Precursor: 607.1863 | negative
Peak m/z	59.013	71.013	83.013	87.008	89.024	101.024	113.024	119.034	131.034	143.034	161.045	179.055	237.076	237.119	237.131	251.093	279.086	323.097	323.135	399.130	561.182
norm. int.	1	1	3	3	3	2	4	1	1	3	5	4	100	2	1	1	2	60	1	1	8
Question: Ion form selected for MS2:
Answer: [M+HCOO]-
Question: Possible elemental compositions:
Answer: C29H27F5N2O4 (-1.8 ppm), C24H34O15 (-3.0 ppm), C32H32ClFN2O2S (+4.3 ppm), C17H31ClF3N10O4P (-4.8 ppm); 316 CHNOPSFCl formulas within 5 ppm
Question: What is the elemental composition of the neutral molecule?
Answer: C24H34O15
Question: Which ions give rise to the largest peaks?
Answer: 561.182 C24H33O15-, 323.097 C12H19O10-, 237.076 C12H13O5-, 161.045 C6H9O5-, 113.024 C5H5O3-
Question: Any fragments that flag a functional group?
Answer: 113.024 = hexuronic-acid or hexose ring fragment
Question: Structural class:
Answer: Phenylpropanoids and polyketides / Cinnamic acids and derivatives
Question: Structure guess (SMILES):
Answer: C(=Cc1cc(OC)c(OC)c(OC)c1)C(=O)OC1C(O)C(CO)OC1(CO)OC1OC(CO)C(O)C(O)C1O
Question: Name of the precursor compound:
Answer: Glomeratose A
Question: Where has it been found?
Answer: Polygala sibirica, Polygala glomerata and others
Question: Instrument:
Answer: Orbitrap ID-X
Question: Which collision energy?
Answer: 20% (normalized)
